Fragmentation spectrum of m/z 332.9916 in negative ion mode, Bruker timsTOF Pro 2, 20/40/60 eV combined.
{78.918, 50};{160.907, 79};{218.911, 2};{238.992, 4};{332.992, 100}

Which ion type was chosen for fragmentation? [M-H]-. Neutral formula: C11H15BrN2O3S. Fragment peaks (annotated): 160.907 C4H2BrS-; 78.918 Br-. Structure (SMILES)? CONC(=O)C(c1cc(Br)cs1)N1CCOCC1.
